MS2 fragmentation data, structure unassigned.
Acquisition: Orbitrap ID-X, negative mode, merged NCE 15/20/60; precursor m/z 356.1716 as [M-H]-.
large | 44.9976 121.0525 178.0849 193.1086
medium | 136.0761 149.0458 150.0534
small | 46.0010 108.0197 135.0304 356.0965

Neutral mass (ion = [M-H]-): 356.1716 + 1.0073 = 357.1789 Da.
Note: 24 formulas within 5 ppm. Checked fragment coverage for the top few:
C12H24N9O2P -0.5 ppm, 99%
C18H31NO2S2 -2.1 ppm, 98%
C18H23N5O3 -3.4 ppm, 99%
Fragment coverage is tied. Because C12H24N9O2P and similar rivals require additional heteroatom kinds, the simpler C18H23N5O3 is chosen (-3.4 ppm; RDBE 10).
Given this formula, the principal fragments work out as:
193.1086 C9H13N4O-, loss of C9H9NO2
178.0849 C8H10N4O-, loss of C10H12NO2
150.0534 C6H6N4O-, loss of C12H16NO2
149.0458 C6H5N4O-, loss of C12H17NO2
136.0761 C8H10NO-, loss of C10H12N4O2
Structural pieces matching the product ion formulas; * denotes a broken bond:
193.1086 *Nc1cnc(OC)nc1N1CCCC1
178.0849 *Nc1cnc(O*)nc1N1CCCC1
136.0761 *Nc1ccc(OC)cc1C
Formula C18H23N5O3 - structure c1(N2CCCC2)nc(OC)ncc1NC(=O)Nc1ccc(OC)cc1C.
